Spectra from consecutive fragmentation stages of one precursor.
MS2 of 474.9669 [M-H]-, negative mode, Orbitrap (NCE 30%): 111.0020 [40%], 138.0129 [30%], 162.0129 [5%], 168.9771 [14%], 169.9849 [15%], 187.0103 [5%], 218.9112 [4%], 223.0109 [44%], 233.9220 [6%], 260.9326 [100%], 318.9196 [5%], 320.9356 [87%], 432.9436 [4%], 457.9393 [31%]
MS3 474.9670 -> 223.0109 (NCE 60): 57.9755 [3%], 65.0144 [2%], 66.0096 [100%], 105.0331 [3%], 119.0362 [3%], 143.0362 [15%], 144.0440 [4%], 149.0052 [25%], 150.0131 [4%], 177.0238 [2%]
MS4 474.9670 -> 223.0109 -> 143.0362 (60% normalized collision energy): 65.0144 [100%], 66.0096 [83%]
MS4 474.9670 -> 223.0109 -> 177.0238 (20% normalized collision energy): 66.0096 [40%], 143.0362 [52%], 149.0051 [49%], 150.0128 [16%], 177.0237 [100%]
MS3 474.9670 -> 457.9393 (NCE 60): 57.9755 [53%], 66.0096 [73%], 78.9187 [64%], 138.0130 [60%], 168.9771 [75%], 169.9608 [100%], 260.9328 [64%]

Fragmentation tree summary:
C14H16BrN6O2S3- -(H3N)-> C14H13BrN5O2S3-
Question: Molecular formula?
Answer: C14H17BrN6O2S3
Question: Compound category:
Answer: Benzenoids > Benzene and substituted derivatives > Benzenesulfonamides
Question: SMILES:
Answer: NC(N)=Nc1nc(CSCCN=CNS(=O)(=O)c2ccc(Br)cc2)cs1
Question: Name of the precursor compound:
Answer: Ebrotidine
